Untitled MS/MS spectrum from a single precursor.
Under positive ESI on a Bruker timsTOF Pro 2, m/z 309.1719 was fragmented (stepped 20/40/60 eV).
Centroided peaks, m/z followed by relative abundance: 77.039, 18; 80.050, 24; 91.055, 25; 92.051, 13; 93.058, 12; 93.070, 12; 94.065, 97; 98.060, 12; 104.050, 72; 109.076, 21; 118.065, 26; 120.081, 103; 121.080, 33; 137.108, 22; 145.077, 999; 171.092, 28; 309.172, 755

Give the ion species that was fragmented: [M+H]+. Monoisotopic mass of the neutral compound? 308.1637. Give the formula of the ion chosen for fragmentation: C18H21N4O+. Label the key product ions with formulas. 145.077 C9H9N2+, 94.065 C6H8N+. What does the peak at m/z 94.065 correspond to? C6H8N+. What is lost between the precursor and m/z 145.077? C9H12N2O. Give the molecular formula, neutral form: C18H20N4O. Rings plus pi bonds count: 11. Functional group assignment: amide; benzene ring; imidazole. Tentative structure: c1ccn(CCNC(=O)C(C)n2ccnc2-c2ccccc2)c1.
